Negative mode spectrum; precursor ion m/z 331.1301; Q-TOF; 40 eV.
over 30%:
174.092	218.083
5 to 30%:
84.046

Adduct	[M-H]-
Formula	C17H20N2O5
Fragments	218.083 C12H12NO3-, 174.092 C11H12NO-, 84.046 C4H6NO-
Smiles	O=C(O)C1COCCN1C(=O)c1cccc(CN2CCCC2=O)c1
